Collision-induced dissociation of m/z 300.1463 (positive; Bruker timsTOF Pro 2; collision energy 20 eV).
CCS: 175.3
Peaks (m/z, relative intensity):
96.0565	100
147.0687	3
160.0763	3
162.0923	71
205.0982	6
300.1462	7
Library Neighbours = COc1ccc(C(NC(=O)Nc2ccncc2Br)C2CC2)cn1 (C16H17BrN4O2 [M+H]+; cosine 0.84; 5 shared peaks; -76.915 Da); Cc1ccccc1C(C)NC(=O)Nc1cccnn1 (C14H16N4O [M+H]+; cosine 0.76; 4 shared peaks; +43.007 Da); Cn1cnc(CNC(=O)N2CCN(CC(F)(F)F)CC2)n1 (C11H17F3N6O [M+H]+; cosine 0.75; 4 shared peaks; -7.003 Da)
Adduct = [M+H]+
Formula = C15H17N5O2
Smiles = COc1ccc(C(NC(=O)Nc2ccnnc2)C2CC2)cn1
